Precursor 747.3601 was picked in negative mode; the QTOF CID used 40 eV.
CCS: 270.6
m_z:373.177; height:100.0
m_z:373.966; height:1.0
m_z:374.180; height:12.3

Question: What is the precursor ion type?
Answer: [2M-H]-
Question: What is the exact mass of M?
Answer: 374.1842
Question: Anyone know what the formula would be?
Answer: C20H26N2O5
